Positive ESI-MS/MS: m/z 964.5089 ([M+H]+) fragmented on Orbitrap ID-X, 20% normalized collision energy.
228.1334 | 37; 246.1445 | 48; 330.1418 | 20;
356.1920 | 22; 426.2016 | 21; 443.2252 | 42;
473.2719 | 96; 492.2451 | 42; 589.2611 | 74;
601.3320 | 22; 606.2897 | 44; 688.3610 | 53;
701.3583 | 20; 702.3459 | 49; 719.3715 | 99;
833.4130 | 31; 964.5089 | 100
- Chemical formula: C43H69N11O14
- Annotate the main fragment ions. 702.3459 C33H48N7O10+; 589.2611 C27H37N6O9+; 473.2719 C20H37N6O7+
- Which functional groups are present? carboxylic acid, amide, phenol, alcohol, primary amine, benzene ring
- Translate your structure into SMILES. CC(C)CC(NC(=O)C(CC(N)=O)NC(=O)C(CC(C)C)NC(=O)C(CC(N)=O)NC(=O)C(C)NC(=O)CNC(=O)C(CO)NC(=O)C(CC(C)C)NC(=O)C(N)Cc1ccc(O)cc1)C(=O)O
- Can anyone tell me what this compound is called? Carcinoembryonic Antigen CEA
